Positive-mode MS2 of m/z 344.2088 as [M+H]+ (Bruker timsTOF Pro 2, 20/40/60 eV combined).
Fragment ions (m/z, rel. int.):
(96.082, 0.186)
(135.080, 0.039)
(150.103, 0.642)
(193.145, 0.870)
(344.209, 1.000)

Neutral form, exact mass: 343.2008. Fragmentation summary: 193.145 C10H17N4+; 150.103 C8H12N3+; 96.082 C6H10N+. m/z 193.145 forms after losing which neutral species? C8H9NO2. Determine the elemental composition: C18H25N5O2. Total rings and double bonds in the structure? 9. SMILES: CCc1nc(C2CCN(CC(=O)Nc3ccc(OC)cc3)CC2)n[nH]1.
